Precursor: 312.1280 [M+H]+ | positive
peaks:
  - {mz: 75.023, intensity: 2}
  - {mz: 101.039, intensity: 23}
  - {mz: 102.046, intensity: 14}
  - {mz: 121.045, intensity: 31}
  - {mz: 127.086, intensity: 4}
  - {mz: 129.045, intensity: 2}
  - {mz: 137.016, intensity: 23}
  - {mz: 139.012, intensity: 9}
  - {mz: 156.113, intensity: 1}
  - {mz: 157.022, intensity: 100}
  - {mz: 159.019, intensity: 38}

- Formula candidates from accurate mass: C15H19ClFN3O (+2.1 ppm), C13H15F2N5O2 (+4.3 ppm), C9H22N5O3PS (+8.4 ppm); 34 CHNOPSFCl formulas within 10 ppm
- Formula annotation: C15H19ClFN3O
- Major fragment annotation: 157.022 C8H7ClF+; 137.016 C8H6Cl+; 127.086 C6H11N2O+; 121.045 C8H6F+; 101.039 C8H5+
- Compute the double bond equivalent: 7
- Detected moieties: secondary amine; benzene ring; aryl fluoride; aryl chloride
- Suggested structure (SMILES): CC(NCc1nc(C(C)(C)C)no1)c1ccc(F)cc1Cl
- Instrument: Bruker timsTOF Pro 2
- CE: 40 eV
- CCS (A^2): 175.7
